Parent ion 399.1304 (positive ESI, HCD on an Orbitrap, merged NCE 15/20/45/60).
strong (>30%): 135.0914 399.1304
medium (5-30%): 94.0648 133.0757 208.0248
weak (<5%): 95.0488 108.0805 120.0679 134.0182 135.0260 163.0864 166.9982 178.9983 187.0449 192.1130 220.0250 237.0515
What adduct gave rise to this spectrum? [M+H]+
Molecular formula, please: C20H22N4OS2
Assigned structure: Cc1nc(-c2cc3c(s2)CCN(C(=O)C2CCc4cnn(C)c4C2)C3)cs1
